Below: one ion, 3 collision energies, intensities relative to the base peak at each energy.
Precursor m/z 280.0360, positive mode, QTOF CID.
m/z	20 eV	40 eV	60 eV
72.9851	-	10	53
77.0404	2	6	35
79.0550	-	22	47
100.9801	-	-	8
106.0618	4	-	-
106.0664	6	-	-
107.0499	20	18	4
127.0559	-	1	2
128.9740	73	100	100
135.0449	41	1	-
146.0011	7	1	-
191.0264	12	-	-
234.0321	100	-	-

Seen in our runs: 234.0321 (C12H9ClNO2+) tops the low-energy scan, 128.9740 (C5H2ClO2+) tops the high-energy scan.
- What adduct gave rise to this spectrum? [M+H]+
- Major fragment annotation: 234.0321 C12H9ClNO2+, 135.0449 C8H7O2+, 128.9740 C5H2ClO2+, 107.0499 C7H7O+, 79.0550 C6H7+, 77.0404 C6H5+, 72.9851 C3H2Cl+
- What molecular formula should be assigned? C13H10ClNO4
- SMILES: O=C(NC(C(=O)O)c1ccccc1)c1ccc(Cl)o1
- Name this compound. (2S)-2-[(5-chlorofuran-2-yl)formamido]-2-phenylacetic acid
